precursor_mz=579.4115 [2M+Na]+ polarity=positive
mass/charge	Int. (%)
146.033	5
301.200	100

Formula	C15H26N4O
Fragments	301.200 C15H26N4NaO+; 146.033 C5H5N3NaO+
Groups	urea; pyrazole
Smiles	CC(C)CC1CCCCCN1C(=O)Nc1ccn(C)n1
Instrument	Bruker timsTOF Pro 2
Collision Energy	40 eV
Ccs	248.2
